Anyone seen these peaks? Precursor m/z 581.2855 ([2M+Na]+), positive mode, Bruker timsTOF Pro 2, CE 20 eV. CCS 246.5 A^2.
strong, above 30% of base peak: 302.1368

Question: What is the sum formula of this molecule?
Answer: C15H21NO4
